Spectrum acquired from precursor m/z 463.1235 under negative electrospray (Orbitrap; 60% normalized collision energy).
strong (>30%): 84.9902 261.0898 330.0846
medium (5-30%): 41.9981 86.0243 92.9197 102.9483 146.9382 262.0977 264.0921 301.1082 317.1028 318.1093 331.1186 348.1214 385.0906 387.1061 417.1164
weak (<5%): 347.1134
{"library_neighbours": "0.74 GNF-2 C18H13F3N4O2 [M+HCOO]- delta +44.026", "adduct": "[M+HCOO]-", "formula": "C20H17F3N4O3", "neutral_losses": "CH2O2 (formic acid from the adduct) to 417.1164", "rdbe": "13", "class": "Diazines / Pyrimidines and pyrimidine derivatives", "groups": "amide; alcohol; aniline nitrogen; benzene ring; pyrimidine; trifluoromethyl", "smiles": "O=C(NCCO)c1cccc(-c2cc(Nc3ccc(OC(F)(F)F)cc3)ncn2)c1", "name": "GNF-5"}
